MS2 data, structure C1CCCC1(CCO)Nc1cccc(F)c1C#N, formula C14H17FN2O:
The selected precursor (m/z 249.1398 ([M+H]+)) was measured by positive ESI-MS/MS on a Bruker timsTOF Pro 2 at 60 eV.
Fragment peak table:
**major [> 30 %]** 83.0296; 90.0347; 91.0550; 110.0406 [C6H5FN+]; 138.0353
**moderate [5–30 %]** 67.0552 [C5H7+]; 77.0394; 84.0819 [C5H10N+]; 93.0699 [C7H9+]; 95.0860 [C7H11+]; 117.0461
**minor [≤ 5 %]** 63.0234 [C5H3+]; 65.0393; 79.0533 [C6H7+]; 79.0563; 80.0628 [C6H8+]
